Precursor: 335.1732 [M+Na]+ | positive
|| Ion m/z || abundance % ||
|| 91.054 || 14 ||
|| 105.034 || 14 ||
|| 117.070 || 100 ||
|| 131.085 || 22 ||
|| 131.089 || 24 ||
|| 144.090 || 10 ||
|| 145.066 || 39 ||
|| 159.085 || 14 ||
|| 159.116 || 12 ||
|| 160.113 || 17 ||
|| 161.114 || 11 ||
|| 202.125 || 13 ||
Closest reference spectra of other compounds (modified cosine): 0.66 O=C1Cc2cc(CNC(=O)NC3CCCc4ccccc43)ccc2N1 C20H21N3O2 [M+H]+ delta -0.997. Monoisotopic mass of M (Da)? 312.1838. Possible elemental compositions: C19H24N2O2 (+0.6 ppm), C14H25ClN6 (+3.4 ppm), C15H30ClFO3 (-8.9 ppm); 26 CHNOPSFCl formulas within 10 ppm. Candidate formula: C19H24N2O2. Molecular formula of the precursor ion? C19H24N2NaO2+. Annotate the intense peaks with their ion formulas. 202.125 C13H16NO+, 160.113 C11H14N+, 117.070 C9H9+, 105.034 C7H5O+, 91.054 C7H7+. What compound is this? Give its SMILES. CC(C)c1cc(C(=O)N2CCC(C)(c3ccccc3)CC2)no1. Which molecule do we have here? 4-methyl-4-phenyl-1-[5-(propan-2-yl)-1,2-oxazole-3-carbonyl]piperidine. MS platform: Bruker timsTOF Pro 2. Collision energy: 40 eV. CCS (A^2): 186.4.
